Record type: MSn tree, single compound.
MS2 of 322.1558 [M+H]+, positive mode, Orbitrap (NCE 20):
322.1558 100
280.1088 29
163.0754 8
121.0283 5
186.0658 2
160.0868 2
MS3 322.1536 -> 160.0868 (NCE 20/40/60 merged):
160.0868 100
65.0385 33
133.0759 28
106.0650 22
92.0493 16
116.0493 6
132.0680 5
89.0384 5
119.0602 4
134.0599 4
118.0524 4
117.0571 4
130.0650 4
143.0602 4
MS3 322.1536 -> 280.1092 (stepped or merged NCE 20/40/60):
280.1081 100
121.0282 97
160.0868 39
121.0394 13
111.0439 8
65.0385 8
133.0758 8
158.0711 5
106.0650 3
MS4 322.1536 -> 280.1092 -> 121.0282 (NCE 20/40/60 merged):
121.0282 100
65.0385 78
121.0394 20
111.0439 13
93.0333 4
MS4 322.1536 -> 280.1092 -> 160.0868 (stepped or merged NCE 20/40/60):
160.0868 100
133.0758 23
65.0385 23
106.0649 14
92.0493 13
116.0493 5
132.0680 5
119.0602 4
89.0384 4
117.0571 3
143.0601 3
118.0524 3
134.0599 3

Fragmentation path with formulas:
C19H20N3O2+ -(C10H10O2)-> C9H10N3+
C19H20N3O2+ -(C3H6)-> C16H14N3O2+ -(C9H9N3)-> C7H5O2+
C19H20N3O2+ -(C3H6)-> C16H14N3O2+ -(C7H4O2)-> C9H10N3+
Q: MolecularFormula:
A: C19H19N3O2
Q: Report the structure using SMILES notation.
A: CC(C)Oc1ccc(C(=O)Nc2cccc(-c3ccn[nH]3)c2)cc1
